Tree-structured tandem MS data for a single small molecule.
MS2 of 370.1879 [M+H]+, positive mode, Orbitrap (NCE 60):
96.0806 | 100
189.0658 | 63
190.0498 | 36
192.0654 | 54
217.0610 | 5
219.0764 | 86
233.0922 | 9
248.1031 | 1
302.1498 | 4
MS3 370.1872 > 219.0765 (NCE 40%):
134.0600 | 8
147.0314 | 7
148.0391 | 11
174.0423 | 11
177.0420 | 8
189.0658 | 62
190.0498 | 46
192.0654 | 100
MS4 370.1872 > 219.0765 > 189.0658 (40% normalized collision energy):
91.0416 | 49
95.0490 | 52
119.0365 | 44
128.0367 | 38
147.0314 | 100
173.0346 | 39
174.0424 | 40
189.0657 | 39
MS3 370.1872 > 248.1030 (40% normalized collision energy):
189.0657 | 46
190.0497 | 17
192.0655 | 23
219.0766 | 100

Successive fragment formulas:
C19H24N5O3+ -(C8H13N3)-> C11H11N2O3+ -(CH2O)-> C10H9N2O2+
C19H24N5O3+ -(C7H10N2)-> C12H14N3O3+
Assigned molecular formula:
C19H23N5O3
SMILES:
COc1cc2nc(CN3CCCC(n4ccnc4)C3)[nH]c(=O)c2cc1OC
